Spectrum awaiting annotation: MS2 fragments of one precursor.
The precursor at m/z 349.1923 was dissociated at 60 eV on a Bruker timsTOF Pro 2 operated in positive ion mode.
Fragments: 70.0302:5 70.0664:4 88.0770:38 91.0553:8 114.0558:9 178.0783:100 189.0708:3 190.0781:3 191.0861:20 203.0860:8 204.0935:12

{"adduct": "[M+H]+", "formula": "C22H24N2O2", "smiles": "C1CN(C(=O)NCC2CC3c4ccccc4C2c2ccccc23)CCO1"}
